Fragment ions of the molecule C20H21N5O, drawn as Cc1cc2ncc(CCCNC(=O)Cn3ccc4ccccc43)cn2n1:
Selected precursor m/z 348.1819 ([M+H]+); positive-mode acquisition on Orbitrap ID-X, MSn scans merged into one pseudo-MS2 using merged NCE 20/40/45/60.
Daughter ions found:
mz=51.0229 | int=9
mz=53.0385 | int=5
mz=77.0385 | int=21 | id=C6H5+
mz=95.0490 | int=34
mz=102.0463 | int=3
mz=103.0540 | int=30
mz=105.0446 | int=9
mz=128.0493 | int=3 | id=C9H6N+
mz=130.0648 | int=100 | id=C9H8N+
mz=148.0865 | int=14 | id=C8H10N3+
mz=160.0867 | int=2 | id=C9H10N3+
mz=251.1176 | int=4
mz=348.1812 | int=49 | id=C20H22N5O+
